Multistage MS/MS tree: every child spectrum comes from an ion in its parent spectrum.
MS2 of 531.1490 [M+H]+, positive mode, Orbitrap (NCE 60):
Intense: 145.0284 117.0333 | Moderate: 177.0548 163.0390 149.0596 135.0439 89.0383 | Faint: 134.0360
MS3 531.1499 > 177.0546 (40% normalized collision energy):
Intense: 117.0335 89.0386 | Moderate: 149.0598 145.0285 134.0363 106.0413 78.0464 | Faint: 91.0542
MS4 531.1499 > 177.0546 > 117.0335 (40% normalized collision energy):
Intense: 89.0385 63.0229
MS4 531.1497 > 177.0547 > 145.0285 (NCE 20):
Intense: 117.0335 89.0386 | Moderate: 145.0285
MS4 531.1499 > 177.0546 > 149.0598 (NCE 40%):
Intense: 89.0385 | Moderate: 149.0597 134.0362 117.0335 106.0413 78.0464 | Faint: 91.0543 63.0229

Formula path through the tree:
C26H27O12+ -(C16H18O9)-> C10H9O3+ -(C2H4O2)-> C8H5O+
C26H27O12+ -(C16H18O9)-> C10H9O3+ -(CH4O)-> C9H5O2+
C26H27O12+ -(C16H18O9)-> C10H9O3+ -(CO)-> C9H9O2+
{"formula": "C26H26O12", "class": "Alcohols and polyols", "smiles": "COc1ccc(C=CC(=O)OC2C(O)CC(O)(C(=O)O)CC2OC(=O)C=Cc2ccc(O)c(O)c2)cc1O"}
